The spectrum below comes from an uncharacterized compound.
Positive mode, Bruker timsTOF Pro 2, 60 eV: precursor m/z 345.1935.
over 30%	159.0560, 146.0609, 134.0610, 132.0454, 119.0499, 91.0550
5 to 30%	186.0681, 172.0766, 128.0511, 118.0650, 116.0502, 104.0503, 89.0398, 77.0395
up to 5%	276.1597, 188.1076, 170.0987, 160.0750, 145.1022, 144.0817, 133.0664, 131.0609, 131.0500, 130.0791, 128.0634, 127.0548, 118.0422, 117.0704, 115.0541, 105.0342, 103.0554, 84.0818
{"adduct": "[M+H]+", "precursor_ion": "C18H25N4O3+", "formula": "C18H24N4O3", "rdbe": "9", "smiles": "COCC1CN(C(=O)c2ccccc2Cn2cncn2)CC(C)(C)O1", "name": "6-(methoxymethyl)-2,2-dimethyl-4-{2-[(1H-1,2,4-triazol-1-yl)methyl]benzoyl}morpholine"}
